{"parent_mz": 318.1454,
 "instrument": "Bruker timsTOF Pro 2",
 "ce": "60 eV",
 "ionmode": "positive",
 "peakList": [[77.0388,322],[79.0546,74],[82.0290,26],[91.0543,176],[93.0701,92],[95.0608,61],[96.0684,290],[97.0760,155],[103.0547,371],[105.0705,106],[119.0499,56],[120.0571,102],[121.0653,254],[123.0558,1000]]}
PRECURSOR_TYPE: [M+H]+. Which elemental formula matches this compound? C16H19N3O4. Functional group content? carboxylic acid; amide; benzene ring; pyrazole. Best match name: 2-(4-{2-[(1,5-dimethyl-1H-pyrazol-4-yl)formamido]ethyl}phenoxy)acetic acid. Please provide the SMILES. Cc1c(C(=O)NCCc2ccc(OCC(=O)O)cc2)cnn1C.
